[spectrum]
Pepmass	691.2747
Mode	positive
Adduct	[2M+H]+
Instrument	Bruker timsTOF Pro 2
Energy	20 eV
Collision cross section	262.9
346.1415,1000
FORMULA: C18H15N7O
FRAGMENTS: 346.1415 C18H16N7O+
